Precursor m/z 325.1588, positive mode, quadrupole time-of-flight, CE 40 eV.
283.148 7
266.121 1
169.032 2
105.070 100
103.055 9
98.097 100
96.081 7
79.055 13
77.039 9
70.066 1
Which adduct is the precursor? [M+H]+. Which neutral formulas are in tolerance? C16H24N2O3S (+2.3 ppm), C12H23F2N4O2P (-3.5 ppm), C17H17FN6 (+5.1 ppm); 39 CHNOPSFCl formulas within 10 ppm. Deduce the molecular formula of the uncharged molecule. C16H24N2O3S. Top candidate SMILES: CC(=O)N1CCC(CNS(=O)(=O)c2cc(C)ccc2C)CC1. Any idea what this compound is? N-[(1-acetylpiperidin-4-yl)methyl]-2,5-dimethylbenzene-1-sulfonamide.
